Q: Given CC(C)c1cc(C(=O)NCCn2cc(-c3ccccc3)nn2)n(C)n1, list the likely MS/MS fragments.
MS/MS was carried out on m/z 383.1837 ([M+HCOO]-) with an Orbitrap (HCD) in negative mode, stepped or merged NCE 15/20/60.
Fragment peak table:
**High (> 30 %)** 117.045 144.056 337.178
**Mid (5–30 %)** 116.050
**Low (≤ 5 %)** 44.998 89.039
